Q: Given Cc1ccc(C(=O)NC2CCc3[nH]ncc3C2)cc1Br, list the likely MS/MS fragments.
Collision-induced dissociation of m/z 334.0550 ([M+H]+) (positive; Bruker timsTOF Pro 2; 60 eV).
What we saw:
strong (>30%): 77.039 [C6H5+] 81.045 [C4H5N2+] 90.047 [C7H6+] 94.066 [C6H8N+] 121.076 [C7H9N2+] 168.965 [C7H6Br+]
medium (5-30%): 89.039 [C7H5+] 196.960 [C8H6BrO+]
CCS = 180.0
